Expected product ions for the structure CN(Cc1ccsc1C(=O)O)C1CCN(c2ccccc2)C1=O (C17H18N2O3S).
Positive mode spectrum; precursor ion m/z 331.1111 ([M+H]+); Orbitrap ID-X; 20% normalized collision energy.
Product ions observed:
- 58.0650 (16),
- 70.0649 (7),
- 97.0104 (8),
- 141.0004 (22),
- 154.0319 (36),
- 160.0755 (33),
- 189.1022 (7),
- 191.1177 (25),
- 198.0581 (42),
- 246.0582 (11),
- 313.1005 (27),
- 331.1110 (100)
